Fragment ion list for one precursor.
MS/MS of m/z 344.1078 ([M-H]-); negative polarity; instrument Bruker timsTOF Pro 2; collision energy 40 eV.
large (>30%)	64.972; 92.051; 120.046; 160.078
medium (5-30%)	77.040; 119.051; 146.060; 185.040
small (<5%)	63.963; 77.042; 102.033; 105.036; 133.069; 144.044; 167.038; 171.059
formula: C17H19N3O3S
smiles: Cc1ccc(CNS(=O)(=O)C2CN(C(=O)c3ccccc3)C2)cn1
